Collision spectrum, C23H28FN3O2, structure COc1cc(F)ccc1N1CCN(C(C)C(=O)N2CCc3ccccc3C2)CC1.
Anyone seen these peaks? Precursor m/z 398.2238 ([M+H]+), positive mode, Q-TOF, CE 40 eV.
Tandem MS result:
> 30 % | 208.101 237.140
5–30 % | 84.081 180.083
≤ 5 % | 152.051 168.082 222.117
CCS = 202.2
